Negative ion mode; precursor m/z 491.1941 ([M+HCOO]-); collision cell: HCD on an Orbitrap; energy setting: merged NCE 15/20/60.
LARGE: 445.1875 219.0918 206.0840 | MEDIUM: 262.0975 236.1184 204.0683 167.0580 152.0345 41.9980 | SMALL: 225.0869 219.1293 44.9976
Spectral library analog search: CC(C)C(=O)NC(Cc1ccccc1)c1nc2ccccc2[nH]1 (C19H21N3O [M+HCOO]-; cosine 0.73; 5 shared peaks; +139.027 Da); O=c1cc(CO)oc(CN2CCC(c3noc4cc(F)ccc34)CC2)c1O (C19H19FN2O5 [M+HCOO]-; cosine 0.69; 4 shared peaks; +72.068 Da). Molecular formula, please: C25H26N4O4. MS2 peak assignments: 445.1875 C25H25N4O4-; 262.0975 C16H12N3O-; 236.1184 C15H14N3-; 219.0918 C15H11N2-; 41.9980 CNO-. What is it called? 1-[2-(1H-INDOL-3-YL)-2-(PYRIDIN-3-YL)ETHYL]-3-(3,4,5-TRIMETHOXYPHENYL)UREA. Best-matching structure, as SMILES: COc1cc(NC(=O)NCC(c2cccnc2)c2c[nH]c3ccccc23)cc(OC)c1OC.
